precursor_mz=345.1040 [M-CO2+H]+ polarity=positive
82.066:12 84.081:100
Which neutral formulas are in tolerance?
C16H21ClN2O5S (+1.5 ppm), C9H19Cl2FN10S (-2.7 ppm), C16H24Cl2F2O2S (+6.0 ppm), C14H20F3O7P (-8.6 ppm); 185 CHNOPSFCl formulas within 10 ppm
MolecularFormula:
C16H21ClN2O5S
MS2 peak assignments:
84.081 C5H10N+; 82.066 C5H8N+
Give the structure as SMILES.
O=C(O)c1ccc(OCCN2CCN(S(=O)(=O)C3CC3)CC2)c(Cl)c1
Compound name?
3-chloro-4-{2-[4-(cyclopropanesulfonyl)piperazin-1-yl]ethoxy}benzoic acid
Which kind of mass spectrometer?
Bruker timsTOF Pro 2
Which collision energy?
60 eV
CCS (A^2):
181.3
